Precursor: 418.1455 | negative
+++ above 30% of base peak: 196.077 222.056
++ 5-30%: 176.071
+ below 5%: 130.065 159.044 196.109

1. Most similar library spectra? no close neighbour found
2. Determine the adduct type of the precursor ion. [M-H]-
3. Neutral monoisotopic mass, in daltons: 419.1533
4. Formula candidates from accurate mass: C25H22FNO4 (-1.2 ppm), C12H27ClFN7O4S (+2.4 ppm), C19H26N5O2PS (-4.1 ppm); 76 CHNOPSFCl formulas within 5 ppm
5. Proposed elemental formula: C25H22FNO4
6. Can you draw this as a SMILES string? O=C(O)C(C)(Cc1ccccc1F)NC(=O)OCC1c2ccccc2-c2ccccc21
7. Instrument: Orbitrap ID-X
8. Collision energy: NCE 15
